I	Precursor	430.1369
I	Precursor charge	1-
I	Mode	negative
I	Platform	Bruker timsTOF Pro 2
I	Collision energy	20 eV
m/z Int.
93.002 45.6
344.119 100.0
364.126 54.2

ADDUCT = [M+HCOO]-
CANDIDATE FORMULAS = C16H21F2N5O2S (+0.8 ppm), C16H24N3O6P (-4.1 ppm), C23H25Cl2N (+6.0 ppm), C15H23N5O5S (-8.5 ppm); 106 CHNOPSFCl formulas within 10 ppm
FORMULA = C16H21F2N5O2S
SMILES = CCS(=O)(=O)N1CCc2c(cccc2NCc2ncnn2CC(F)F)C1
